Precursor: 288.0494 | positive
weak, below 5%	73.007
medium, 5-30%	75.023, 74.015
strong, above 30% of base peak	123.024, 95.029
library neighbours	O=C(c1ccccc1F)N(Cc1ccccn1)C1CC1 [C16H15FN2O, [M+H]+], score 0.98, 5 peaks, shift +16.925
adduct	[M+H-NH3]+
formula	C15H13FN2O2S
fragments	123.024 C7H4FO+; 95.029 C6H4F+; 75.023 C6H3+; 74.015 C6H2+
smiles	NC(=O)c1c(NC(=O)c2ccccc2F)sc2c1CCC2
instrument	Bruker timsTOF Pro 2
collision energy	60 eV
ccs	158.2
